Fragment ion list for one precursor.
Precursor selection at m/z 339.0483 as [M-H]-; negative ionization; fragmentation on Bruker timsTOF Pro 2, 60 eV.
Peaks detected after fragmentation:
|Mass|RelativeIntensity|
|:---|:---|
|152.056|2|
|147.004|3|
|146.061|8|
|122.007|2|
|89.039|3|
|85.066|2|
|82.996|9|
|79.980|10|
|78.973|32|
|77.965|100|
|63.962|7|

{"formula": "C14H16N2O4S2", "groups": "amide; sulfonamide; furan; thiophene", "smiles": "Cc1oc(S(N)(=O)=O)cc1C(=O)N(Cc1cccs1)C1CC1"}
